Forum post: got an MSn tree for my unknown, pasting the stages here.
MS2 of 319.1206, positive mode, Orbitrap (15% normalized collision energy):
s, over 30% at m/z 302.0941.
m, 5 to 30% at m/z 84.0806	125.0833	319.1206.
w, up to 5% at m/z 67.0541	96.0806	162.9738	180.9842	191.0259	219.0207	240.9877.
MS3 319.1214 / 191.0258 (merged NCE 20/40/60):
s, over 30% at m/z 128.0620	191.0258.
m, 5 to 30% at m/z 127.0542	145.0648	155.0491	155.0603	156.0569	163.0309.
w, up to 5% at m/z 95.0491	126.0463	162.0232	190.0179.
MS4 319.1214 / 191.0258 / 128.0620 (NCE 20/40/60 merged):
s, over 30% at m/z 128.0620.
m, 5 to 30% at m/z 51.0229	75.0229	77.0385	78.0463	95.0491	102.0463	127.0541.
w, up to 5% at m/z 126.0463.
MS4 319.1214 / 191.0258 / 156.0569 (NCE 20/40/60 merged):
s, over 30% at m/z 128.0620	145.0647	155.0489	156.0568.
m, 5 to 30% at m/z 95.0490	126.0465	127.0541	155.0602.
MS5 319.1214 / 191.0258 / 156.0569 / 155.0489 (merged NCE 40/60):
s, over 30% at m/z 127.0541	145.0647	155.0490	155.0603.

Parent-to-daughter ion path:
C17H20ClN2O2+, minus C6H12N2O gives C11H8ClO+, minus CClO gives C10H8+
C17H20ClN2O2+, minus C6H12N2O gives C11H8ClO+, minus Cl gives C11H8O+, minus H gives C11H7O+
Question: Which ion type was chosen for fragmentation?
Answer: [M+H]+
Question: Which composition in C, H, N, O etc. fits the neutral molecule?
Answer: C17H19ClN2O2
Question: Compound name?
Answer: N-(2-amino-2-cyclopropylethyl)-2-[(4-chloronaphthalen-1-yl)oxy]acetamide
Question: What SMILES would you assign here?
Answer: NC(CNC(=O)COc1ccc(Cl)c2ccccc12)C1CC1
